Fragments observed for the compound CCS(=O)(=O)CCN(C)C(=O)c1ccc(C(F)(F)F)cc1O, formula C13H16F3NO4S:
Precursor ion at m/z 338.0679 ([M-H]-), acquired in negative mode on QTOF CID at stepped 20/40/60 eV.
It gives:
63.9631  30 O2S-
73.0095  23
93.0026  52 C2H5O2S-
121.0100  84 C7H2FO-
141.0156  57 C7H3F2O-
161.0220  675 C7H4F3O-
218.0435  999 C9H7F3NO2-
244.0596  62 C11H9F3NO2-
338.0697  24 C13H15F3NO4S-
CCS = 167.6
